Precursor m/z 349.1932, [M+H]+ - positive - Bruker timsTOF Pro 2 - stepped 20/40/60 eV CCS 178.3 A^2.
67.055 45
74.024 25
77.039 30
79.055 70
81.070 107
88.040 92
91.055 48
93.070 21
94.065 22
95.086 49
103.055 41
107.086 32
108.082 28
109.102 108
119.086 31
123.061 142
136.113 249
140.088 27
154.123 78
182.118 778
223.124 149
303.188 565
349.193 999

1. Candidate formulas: C17H30FO4P (-1.9 ppm), C19H25FN2O3 (+2.9 ppm), C14H26ClFN6O (+5.3 ppm), C12H22F2N8O2 (+7.3 ppm), C14H28N4O4S (+8.0 ppm); 41 CHNOPSFCl formulas within 10 ppm
2. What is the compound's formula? C19H25FN2O3
3. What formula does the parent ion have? C19H26FN2O3+
4. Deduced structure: C1CCC2CC(C(=O)O)N(CC(=O)NCCc3ccc(F)cc3)C2C1
